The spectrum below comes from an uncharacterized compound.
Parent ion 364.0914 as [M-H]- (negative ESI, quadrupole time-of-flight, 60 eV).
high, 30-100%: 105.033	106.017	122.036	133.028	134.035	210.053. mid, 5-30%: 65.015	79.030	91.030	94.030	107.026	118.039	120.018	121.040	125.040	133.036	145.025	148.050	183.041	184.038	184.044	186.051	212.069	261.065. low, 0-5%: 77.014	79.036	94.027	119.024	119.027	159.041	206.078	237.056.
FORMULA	C17H14F3N3O3
GROUPS	carboxylic acid; amide; benzene ring; pyrrolidine; trifluoromethyl
SMILES	O=C(O)c1cnc(C(=O)N2CCC(c3cccc(C(F)(F)F)c3)C2)cn1
